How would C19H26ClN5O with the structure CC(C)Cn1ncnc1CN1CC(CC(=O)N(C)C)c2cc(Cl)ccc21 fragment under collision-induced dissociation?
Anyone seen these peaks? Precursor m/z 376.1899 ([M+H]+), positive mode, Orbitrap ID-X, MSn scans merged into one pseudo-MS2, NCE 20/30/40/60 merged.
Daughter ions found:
No. mass/charge abundance
1 46.0652 3
2 58.0651 4
3 72.0443 14
4 130.0650 6
5 131.0729 11
6 143.0729 11
7 152.0262 3
8 164.0262 15
9 166.0418 46
10 170.0601 2
11 178.0419 27
12 206.0369 4
13 208.0524 10
14 251.0946 100
15 376.1892 20
